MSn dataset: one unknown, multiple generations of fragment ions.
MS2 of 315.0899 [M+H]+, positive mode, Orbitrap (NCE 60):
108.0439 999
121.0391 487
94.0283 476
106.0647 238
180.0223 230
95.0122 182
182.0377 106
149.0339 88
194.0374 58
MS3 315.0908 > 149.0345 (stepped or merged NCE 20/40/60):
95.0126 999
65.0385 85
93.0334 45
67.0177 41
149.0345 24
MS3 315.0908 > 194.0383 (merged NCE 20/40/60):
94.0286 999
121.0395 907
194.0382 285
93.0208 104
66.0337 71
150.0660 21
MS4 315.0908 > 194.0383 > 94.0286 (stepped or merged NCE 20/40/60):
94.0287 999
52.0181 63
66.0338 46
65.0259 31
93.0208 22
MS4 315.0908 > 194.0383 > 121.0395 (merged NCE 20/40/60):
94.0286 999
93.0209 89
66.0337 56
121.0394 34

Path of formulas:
C15H15N4O2S+ -(C7H7NO)-> C8H8N3OS+
1. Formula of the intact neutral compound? C15H14N4O2S
2. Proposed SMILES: Cn1c(SCC(=O)Nc2ccccc2)nnc1-c1ccco1
